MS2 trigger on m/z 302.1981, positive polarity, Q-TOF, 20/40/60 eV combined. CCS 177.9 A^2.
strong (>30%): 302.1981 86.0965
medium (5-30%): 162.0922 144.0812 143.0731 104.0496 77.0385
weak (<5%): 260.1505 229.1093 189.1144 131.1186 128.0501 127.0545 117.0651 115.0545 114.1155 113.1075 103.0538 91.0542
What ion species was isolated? [M+H]+
Candidate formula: C16H23N5O
2D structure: N(C)(CC(=O)NC(C)c1cn(-c2ccccc2)nn1)C(C)C
